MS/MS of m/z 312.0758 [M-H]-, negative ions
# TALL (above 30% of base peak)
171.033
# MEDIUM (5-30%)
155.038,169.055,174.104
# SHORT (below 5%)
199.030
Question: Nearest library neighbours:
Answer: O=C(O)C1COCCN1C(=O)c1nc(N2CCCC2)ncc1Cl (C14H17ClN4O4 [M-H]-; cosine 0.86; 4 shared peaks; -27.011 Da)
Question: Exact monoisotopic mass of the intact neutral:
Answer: 313.0829
Question: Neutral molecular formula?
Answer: C13H16ClN3O4
Question: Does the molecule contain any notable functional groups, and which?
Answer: carboxylic acid; amide; morpholine; pyrimidine; aryl chloride
Question: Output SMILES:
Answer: CC(C)c1ncc(Cl)c(C(=O)N2CCOCC2C(=O)O)n1
Question: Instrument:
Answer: Bruker timsTOF Pro 2
Question: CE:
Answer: 40 eV
Question: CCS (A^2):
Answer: 242.1
